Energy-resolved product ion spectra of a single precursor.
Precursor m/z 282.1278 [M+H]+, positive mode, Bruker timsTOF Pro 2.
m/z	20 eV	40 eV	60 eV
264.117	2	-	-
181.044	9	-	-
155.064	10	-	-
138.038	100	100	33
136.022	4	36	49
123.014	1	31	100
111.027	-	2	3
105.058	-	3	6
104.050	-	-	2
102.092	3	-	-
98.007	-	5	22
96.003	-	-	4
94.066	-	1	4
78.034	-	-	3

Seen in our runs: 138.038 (C7H8NS+) tops the low-energy scan, 123.014 (C6H5NS+) tops the high-energy scan.
1. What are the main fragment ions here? 138.038 C7H8NS+, 136.022 C7H6NS+, 123.014 C6H5NS+, 98.007 C4H4NS+
2. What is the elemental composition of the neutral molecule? C13H19N3O2S
3. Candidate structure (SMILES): O=C(NCC1(CO)CC1)NC(c1nccs1)C1CC1
